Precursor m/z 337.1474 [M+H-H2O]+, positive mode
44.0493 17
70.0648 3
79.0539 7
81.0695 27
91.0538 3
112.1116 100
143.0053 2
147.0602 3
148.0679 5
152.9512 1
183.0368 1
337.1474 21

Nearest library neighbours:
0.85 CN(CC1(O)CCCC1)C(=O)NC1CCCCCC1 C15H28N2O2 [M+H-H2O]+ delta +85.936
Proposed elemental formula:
C18H24ClFN2O2
Note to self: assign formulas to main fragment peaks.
148.0679 C10H9F+, 112.1116 C7H14N+, 81.0695 C6H9+, 79.0539 C6H7+, 44.0493 C2H6N+
Diagnostic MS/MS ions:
91.0538 = benzyl/tropylium
Please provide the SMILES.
CN(CC1(O)CCCC1)C(=O)NC1CC(c2ccc(F)c(Cl)c2)C1
So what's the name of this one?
3-[3-(3-chloro-4-fluorophenyl)cyclobutyl]-1-[(1-hydroxycyclopentyl)methyl]-1-methylurea
Instrument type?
Orbitrap ID-X
Which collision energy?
stepped or merged NCE 20/30/60
